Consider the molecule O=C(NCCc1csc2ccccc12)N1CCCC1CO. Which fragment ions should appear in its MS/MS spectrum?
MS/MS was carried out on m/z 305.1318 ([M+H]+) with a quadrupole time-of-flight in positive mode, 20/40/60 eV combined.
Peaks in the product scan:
-----
67.0550	38
84.0814	356
85.0655	105
100.0764	30
102.0919	1000
115.0549	32
117.0705	70
128.0681	726
149.0425	44
161.0425	731
178.0691	243
305.1324	359
-----
CCS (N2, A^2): 163.7
